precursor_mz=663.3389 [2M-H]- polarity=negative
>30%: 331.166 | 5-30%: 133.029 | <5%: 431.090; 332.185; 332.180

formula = C18H24N2O4
precursor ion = C36H47N4O8-
rdbe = 8
groups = amide; phenol; benzene ring; piperidine; morpholine
smiles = O=C(Cc1ccccc1O)N1CCC(C(=O)N2CCOCC2)CC1
instrument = Bruker timsTOF Pro 2
collision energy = 40 eV
ccs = 240.4
